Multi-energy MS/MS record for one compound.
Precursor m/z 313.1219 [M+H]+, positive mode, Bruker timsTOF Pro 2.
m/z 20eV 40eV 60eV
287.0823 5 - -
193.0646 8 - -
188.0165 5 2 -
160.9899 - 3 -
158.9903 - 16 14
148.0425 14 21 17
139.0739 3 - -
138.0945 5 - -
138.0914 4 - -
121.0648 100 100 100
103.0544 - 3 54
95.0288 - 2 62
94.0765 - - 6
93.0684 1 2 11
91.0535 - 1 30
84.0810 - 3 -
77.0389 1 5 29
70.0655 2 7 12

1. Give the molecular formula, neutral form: C14H20N2O4S
2. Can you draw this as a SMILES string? CS(=O)(=O)N1CCCC1C(=O)NC1CCCc2occc21
